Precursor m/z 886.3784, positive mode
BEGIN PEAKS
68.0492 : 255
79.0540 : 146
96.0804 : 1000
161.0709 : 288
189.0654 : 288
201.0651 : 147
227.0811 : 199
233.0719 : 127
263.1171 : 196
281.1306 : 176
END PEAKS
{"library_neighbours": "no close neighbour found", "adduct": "[M+NH4]+", "formula": "C40H52F4N6O9S", "precursor_ion": "C40H56F4N7O9S+", "groups": "amide, lactam, methoxy, sulfonamide, carbamate, benzene ring, pyrrolidine", "smiles": "CCC1C2CN(C(=O)C(C(C)(C)C)NC(=O)OC3CC3CCCCC(F)(F)c3nc4ccc(OC)cc4nc3O2)C1C(=O)NC1(C(=O)NS(=O)(=O)C2(C)CC2)CC1C(F)F", "name": "Voxilaprevir", "instrument": "Orbitrap ID-X", "collision_energy": "NCE 15/20/60 merged"}
